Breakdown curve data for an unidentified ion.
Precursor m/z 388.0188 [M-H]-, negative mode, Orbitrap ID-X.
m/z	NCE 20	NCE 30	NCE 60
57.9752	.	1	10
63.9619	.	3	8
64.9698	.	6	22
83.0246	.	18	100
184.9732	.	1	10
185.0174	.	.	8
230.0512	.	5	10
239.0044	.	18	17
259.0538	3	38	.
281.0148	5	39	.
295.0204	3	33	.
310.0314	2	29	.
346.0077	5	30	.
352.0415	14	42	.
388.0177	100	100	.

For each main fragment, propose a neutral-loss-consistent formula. 352.0415 C14H14N3O4S2-; 346.0077 C12H13ClN3O3S2-; 64.9698 HO2S-. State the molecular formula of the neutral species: C14H16ClN3O4S2. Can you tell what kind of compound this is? Benzenoids > Benzene and substituted derivatives > Benzenesulfonamides. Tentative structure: CC(=O)Nc1nc(C)c(-c2ccc(Cl)c(S(=O)(=O)NCCO)c2)s1. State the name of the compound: PIK-93.
